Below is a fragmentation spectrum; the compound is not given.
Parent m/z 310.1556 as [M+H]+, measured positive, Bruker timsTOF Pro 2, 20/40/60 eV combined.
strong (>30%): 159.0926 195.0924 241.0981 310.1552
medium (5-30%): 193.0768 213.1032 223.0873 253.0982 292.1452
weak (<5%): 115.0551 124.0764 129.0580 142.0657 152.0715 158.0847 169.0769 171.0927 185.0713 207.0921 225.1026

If [M+H]+ is correct, the neutral compound is 310.1556 - 1.0073 = 309.1483 Da.
At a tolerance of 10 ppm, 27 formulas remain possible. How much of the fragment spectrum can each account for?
C9H21FN7O2P +1.6 ppm, 99%
C18H19N3O2 +1.9 ppm, 100%
C8H17F2N9O2 +3.2 ppm, 100%
Rather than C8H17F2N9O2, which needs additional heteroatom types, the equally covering C18H19N3O2 is selected (+1.9 ppm, RDBE 11).
Proposed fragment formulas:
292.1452 C18H18N3O+, loss of water (H2O)
253.0982 C15H13N2O2+, loss of C3H7N
241.0981 C14H13N2O2+, loss of C4H7N
223.0873 C14H11N2O+, loss of C4H9NO
213.1032 C13H13N2O+, loss of C5H7NO
207.0921 C14H11N2+, loss of C4H9NO2
195.0924 C13H11N2+, loss of C5H9NO2
193.0768 C13H9N2+, loss of C5H11NO2
159.0926 C10H11N2+, loss of C8H9NO2
Give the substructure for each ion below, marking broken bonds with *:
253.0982 *CC(CC(*)=O)C(=O)Nc1cccc2ccc(C)nc12
241.0981 *C(=O)CC(*)C(=O)Nc1cccc2ccc(C)nc12
223.0873 *CC(C*)C(=O)Nc1cccc2ccc(C)nc12
159.0926 *Nc1cccc2ccc(C)nc12
Answer: C18H19N3O2, Cc1ccc2cccc(NC(=O)C3CC(=O)N(C4CC4)C3)c2n1
